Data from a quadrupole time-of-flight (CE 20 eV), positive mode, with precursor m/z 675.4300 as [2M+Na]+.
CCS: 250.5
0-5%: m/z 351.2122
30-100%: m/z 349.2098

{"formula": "C17H30N2O4", "fragments": "349.2098 C17H30N2NaO4+", "rdbe": "4"}
